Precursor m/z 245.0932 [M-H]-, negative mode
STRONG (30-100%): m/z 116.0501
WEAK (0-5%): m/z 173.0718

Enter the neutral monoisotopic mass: 246.1004. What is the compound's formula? C13H14N2O3. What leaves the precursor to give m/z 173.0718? C3H4O2. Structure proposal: CN(CCC(=O)O)C(=O)c1ccc(CC#N)cc1. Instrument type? Bruker timsTOF Pro 2. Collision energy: 40 eV. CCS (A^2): 163.9.
